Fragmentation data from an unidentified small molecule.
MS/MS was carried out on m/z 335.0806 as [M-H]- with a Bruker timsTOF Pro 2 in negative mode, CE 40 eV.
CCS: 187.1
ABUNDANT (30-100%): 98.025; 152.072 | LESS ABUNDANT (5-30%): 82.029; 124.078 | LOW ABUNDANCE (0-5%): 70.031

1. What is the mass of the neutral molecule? 336.0877
2. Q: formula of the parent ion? C16H16ClN2O4-
3. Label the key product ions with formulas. 152.072 C8H10NO2-; 124.078 C7H10NO-; 98.025 C4H4NO2-
4. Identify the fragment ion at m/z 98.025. C4H4NO2-
5. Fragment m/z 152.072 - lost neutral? C8H6ClNO2
6. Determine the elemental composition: C16H17ClN2O4
7. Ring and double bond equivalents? 9
8. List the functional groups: carboxylic acid, amide, lactam, benzene ring, pyrrolidine, aryl chloride
9. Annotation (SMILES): O=C(O)C1CCN(C(=O)C2CC(=O)N(c3ccc(Cl)cc3)C2)C1
